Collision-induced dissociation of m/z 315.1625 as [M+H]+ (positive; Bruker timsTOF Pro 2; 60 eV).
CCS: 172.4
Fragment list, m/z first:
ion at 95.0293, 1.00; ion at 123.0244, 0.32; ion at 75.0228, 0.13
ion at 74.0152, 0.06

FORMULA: C17H19FN4O
GROUPS: amide, benzene ring, piperidine, aryl fluoride
SMILES: O=C(c1cccc(F)c1)N1CCC(c2n[nH]c(C3CC3)n2)CC1
NAME: 4-(5-cyclopropyl-1H-1,2,4-triazol-3-yl)-1-(3-fluorobenzoyl)piperidine
